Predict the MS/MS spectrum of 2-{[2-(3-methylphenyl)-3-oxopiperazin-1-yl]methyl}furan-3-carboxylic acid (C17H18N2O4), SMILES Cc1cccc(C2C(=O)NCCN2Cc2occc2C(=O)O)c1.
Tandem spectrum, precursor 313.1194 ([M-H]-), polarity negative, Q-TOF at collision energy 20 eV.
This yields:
81.034 / 36
124.016 / 15
124.040 / 4
125.024 / 99
137.071 / 4
156.082 / 4
187.087 / 100
198.093 / 40
200.109 / 3
225.102 / 3
226.121 / 5
269.130 / 25
313.118 / 86
Ion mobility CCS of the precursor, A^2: 204.3
